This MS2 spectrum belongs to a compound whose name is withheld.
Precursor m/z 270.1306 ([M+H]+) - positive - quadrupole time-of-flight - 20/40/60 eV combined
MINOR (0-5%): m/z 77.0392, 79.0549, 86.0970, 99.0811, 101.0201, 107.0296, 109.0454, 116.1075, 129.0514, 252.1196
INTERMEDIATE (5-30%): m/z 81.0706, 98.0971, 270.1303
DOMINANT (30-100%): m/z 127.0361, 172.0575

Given [M+H]+, one obtains M = 270.1306 - 1.0073 = 269.1233 Da.
Mass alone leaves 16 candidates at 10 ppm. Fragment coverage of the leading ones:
C9H23N3O2S2 +0.6 ppm, 87%
C14H17F2NO2 +2.2 ppm, 100%
C8H19N3O7 +3.8 ppm, 87%
m/z 107.0296 fits C7H4F+ from C14H17F2NO2 but has no sub-formula in C8H19N3O7.
Looks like C14H17F2NO2 is the answer: fragments fit, +2.2 ppm, RDBE 6.
MS2 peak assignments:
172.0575 C8H8F2NO+, loss of C6H10O
127.0361 C7H5F2+, loss of C7H13NO2
116.1075 C6H14NO+, loss of C8H4F2O
98.0971 C6H12N+, loss of C8H6F2O2
81.0706 C6H9+, loss of C8H9F2NO2
For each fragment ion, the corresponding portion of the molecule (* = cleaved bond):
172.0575 *NC(=O)Cc1cccc(F)c1F
127.0361 *Cc1cccc(F)c1F
116.1075 *NC(C)(CO)C1CC1
98.0971 *CC(C)(N*)C1CC1
The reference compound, CC(CO)(NC(=O)Cc1cccc(F)c1F)C1CC1, has the formula C14H17F2NO2.
